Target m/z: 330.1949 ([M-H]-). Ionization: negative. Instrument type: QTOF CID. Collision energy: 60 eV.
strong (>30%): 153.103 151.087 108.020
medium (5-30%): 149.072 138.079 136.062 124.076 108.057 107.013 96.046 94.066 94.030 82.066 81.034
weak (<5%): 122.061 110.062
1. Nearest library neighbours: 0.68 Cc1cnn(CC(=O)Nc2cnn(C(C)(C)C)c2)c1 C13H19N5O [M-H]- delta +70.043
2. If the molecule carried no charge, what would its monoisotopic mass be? 331.2008
3. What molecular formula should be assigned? C17H25N5O2
4. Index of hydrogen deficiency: 8
5. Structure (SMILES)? CC(C1CC1)n1cc(NC(=O)N2CCCC3C(=O)N(C)CC32)cn1
